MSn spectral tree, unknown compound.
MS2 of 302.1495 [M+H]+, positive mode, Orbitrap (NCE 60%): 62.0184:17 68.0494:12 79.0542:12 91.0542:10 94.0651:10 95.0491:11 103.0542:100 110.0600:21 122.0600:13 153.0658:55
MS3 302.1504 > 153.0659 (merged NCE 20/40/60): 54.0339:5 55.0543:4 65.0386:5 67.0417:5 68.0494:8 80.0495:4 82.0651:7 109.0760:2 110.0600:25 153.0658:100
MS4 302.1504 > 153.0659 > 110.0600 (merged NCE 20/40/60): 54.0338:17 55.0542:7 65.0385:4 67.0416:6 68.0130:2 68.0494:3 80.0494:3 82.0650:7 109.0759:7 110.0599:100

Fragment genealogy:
C16H20N3O3+ -(C9H11NO)-> C7H9N2O2+ -(CHNO)-> C6H8NO+
1. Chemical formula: C16H19N3O3
2. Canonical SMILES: c1(C(O)CN2CCC(c3cc(=O)[nH]c(=O)[nH]3)C2)ccccc1
